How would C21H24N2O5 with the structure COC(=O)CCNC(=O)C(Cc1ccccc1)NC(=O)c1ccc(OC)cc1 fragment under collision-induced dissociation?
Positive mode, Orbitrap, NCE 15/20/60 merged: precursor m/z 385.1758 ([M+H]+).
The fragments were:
```
95.0487/0.03 (C6H7O+)
104.0702/0.06 (C4H10NO2+)
125.0592/0.03
135.0436/1.00 (C8H7O2+)
254.1170/0.33 (C16H16NO2+)
282.1122/0.54 (C17H16NO3+)
```
